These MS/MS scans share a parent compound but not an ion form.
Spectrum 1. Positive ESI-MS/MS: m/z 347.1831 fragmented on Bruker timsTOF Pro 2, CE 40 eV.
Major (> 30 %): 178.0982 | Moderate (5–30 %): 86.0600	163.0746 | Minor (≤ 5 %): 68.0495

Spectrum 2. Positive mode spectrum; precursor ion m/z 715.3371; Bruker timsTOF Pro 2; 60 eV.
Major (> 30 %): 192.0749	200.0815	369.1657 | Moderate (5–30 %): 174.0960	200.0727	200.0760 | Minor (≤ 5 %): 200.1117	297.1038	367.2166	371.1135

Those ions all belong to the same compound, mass 346.1758 from 347.1831 as [M+H]+; 346.1739 from 715.3371 as [2M+Na]+.
Identify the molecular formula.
C16H22N6O3
Interpreted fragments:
from the [2M+Na]+ precursor, 369.1657 C16H22N6NaO3+; 200.0815 C11H10N3O+; 192.0749 C7H11N3NaO2+
Translate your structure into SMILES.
Cc1noc(C2CC(O)CN2C(=O)Nc2ccc(C(C)(C)C)nn2)n1
